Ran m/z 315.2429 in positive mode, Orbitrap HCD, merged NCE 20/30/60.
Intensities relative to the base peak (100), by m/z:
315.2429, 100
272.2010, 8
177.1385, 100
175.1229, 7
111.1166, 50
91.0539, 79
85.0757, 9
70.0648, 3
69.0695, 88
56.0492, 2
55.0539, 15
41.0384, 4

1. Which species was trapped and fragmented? [M+H]+
2. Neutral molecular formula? C20H30N2O
3. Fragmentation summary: 272.2010 C18H26NO+, 177.1385 C11H17N2+, 175.1229 C11H15N2+, 111.1166 C8H15+, 91.0539 C7H7+, 85.0757 C4H9N2+, 69.0695 C5H9+, 55.0539 C4H7+
4. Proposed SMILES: CCC1CCC(C(=O)N2CCN(Cc3ccccc3)CC2)CC1
